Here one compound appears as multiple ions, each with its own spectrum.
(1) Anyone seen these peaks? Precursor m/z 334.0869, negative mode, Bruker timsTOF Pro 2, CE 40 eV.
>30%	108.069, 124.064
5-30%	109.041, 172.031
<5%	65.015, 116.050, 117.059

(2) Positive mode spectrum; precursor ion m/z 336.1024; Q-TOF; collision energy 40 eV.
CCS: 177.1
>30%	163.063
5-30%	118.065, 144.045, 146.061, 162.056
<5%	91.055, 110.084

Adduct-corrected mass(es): 335.0942 from 334.0869 as [M-H]-; 335.0951 from 336.1024 as [M+H]+.
FORMULA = C15H17N3O4S
FRAGMENTS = from the [M+H]+ precursor, 163.063 C9H9NO2+, 162.056 C9H8NO2+, 146.061 C9H8NO+, 144.045 C9H6NO+, 118.065 C8H8N+
SMILES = CC(C)c1nc(S(=O)(=O)N2CCc3cc(C(=O)O)ccc32)c[nH]1
